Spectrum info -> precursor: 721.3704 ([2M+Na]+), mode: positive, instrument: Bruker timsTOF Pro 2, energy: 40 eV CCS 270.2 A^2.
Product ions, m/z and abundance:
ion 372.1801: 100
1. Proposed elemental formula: C20H23N5O
